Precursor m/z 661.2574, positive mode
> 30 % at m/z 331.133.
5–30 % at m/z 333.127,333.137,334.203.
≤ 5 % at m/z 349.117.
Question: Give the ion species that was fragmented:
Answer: [2M+H]+
Question: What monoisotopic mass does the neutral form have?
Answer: 330.1247
Question: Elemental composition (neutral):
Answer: C17H19ClN4O
Question: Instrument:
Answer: Bruker timsTOF Pro 2
Question: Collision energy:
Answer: 20/40/60 eV combined
Question: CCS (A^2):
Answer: 266.7
